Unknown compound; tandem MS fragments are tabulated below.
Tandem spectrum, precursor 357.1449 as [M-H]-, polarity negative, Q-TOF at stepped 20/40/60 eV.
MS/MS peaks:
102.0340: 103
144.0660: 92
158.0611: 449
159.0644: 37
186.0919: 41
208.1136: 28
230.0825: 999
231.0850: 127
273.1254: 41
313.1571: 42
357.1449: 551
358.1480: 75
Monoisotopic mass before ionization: 358.1529. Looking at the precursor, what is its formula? C19H21N2O5-. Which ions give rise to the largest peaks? 158.0611 C10H8NO-; 144.0660 C6H10NO3-; 102.0340 C7H4N-. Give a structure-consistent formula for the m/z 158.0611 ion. C10H8NO-. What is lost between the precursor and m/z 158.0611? C9H13NO4. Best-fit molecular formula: C19H22N2O5. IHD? 10. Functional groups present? carboxylic acid, amide, benzene ring, morpholine. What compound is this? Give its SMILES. Cc1nc(CCC(=O)N2CCOC(CC(=O)O)C2)oc1-c1ccccc1. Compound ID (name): 2-{4-[3-(4-methyl-5-phenyl-1,3-oxazol-2-yl)propanoyl]morpholin-2-yl}acetic acid.
